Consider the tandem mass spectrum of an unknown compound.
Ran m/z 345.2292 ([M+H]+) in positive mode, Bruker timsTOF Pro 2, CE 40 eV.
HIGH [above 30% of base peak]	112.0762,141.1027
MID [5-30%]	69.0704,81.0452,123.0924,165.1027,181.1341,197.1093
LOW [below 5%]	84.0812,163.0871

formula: C19H28N4O2
smiles: C1CCCN1c1ncccc1OC1CCN(CCC2CCNC2=O)C1
name: 3-[2-(3-{[2-(pyrrolidin-1-yl)pyridin-3-yl]oxy}pyrrolidin-1-yl)ethyl]pyrrolidin-2-one
